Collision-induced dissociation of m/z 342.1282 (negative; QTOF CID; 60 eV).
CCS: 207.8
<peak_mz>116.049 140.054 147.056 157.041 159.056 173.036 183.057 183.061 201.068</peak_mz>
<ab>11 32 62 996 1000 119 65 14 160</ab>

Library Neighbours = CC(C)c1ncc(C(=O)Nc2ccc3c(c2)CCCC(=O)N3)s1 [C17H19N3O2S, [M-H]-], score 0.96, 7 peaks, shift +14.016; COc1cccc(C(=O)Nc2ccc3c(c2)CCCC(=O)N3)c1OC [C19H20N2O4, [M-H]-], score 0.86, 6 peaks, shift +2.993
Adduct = [M-H]-
Formula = C18H21N3O2S
Smiles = CC(C)(C)c1ncc(C(=O)Nc2ccc3c(c2)CCCC(=O)N3)s1
